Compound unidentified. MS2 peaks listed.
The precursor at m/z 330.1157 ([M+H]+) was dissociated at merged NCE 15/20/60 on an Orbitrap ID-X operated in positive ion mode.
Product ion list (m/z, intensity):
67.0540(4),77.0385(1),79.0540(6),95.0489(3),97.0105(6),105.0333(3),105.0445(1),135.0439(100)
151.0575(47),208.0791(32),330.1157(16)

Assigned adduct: [M+H]+. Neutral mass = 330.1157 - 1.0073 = 329.1084 Da.
Mass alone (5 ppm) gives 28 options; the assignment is C18H19NO3S, error -0.4 ppm, RDBE 10.
Explaining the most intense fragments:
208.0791 C11H14NOS+, loss of C7H6O2
151.0575 C9H11S+, loss of C9H9NO3
135.0439 C8H7O2+, loss of C10H13NOS; methylenedioxybenzyl or methoxybenzoyl
97.0105 C5H5S+, loss of C13H15NO3
79.0540 C6H7+, loss of C12H13NO3S
Portions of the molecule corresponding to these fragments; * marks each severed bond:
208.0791 *CNC(=O)C1(c2cccs2)CCCC1
151.0575 *C1(c2cccs2)CCCC1
135.0439 *Cc1ccc2c(c1)OCO2
The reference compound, O=C(NCc1ccc2c(c1)OCO2)C1(c2cccs2)CCCC1, has the formula C18H19NO3S.
